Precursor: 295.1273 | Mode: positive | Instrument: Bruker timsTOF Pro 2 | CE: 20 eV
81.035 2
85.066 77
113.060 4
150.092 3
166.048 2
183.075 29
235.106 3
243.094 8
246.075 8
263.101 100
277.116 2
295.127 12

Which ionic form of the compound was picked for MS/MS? [M+H]+. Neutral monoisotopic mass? 294.1191. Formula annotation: C12H17F3N2O3. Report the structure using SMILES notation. COC1(C(=O)N2CC(C(N)=O)C(C(F)(F)F)C2)CCC1.
